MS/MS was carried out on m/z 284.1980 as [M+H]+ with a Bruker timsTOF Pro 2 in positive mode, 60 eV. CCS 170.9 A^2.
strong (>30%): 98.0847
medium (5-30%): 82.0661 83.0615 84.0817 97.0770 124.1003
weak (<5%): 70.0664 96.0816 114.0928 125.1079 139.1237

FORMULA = C14H25N3O3
SMILES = CCC(C(=O)O)N1CCN(CC(=O)N2CCCC2)CC1
